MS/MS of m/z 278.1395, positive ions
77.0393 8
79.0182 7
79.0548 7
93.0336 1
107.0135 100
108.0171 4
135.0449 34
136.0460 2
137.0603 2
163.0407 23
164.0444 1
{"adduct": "[M+H]+", "formula": "C15H19NO4", "precursor_ion": "C15H20NO4+", "fragments": "163.0407 C9H7O3+; 135.0449 C8H7O2+; 107.0135 C6H3O2+; 79.0548 C6H7+; 79.0182 C5H3O+; 77.0393 C6H5+", "diagnostic_ions": "77.0393 = phenyl", "groups": "amide; methoxy; benzene ring", "smiles": "COCC(NC(=O)c1ccc2c(c1)OCCO2)C1CC1", "name": "N-(1-cyclopropyl-2-methoxyethyl)-2,3-dihydro-1,4-benzodioxine-6-carboxamide", "instrument": "Bruker timsTOF Pro 2", "collision_energy": "60 eV", "ccs": "164.3"}
